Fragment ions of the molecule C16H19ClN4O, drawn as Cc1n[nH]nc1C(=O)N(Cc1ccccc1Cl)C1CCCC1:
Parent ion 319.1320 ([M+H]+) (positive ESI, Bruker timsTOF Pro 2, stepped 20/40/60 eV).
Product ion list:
strong (>30%): 125.015
medium (5-30%): 89.039 131.049 319.131
weak (<5%): 99.000 146.060 251.069
